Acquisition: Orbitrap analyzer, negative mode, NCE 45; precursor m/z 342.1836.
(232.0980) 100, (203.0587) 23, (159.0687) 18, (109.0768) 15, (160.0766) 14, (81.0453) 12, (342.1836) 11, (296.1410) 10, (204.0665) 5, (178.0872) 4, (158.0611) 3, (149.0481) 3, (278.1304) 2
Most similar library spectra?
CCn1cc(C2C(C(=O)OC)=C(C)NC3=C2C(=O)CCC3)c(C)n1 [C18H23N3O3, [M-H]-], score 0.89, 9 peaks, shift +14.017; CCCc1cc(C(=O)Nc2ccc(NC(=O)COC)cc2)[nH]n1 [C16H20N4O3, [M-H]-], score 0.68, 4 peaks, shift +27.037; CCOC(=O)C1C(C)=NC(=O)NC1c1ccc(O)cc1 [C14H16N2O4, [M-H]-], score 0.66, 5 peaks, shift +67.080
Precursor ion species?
[M-H]-
Formulas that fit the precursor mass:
C13H31Cl2N5O (+0.9 ppm), C12H25N9OS (+1.7 ppm), C13H27F2N3O5 (-2.9 ppm), C10H30N7O2PS (-3.1 ppm), C19H25N3O3 (+3.7 ppm); 21 CHNOPSFCl formulas within 5 ppm
Formula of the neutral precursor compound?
C19H25N3O3
Assigned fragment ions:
232.0980 C13H14NO3-; 203.0587 C11H9NO3-; 159.0687 C10H9NO-
SMILES:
C(=O)(OCC)C1=C(C)NC2=C(C(=O)CCC2)C1c1cnn(CC)c1C
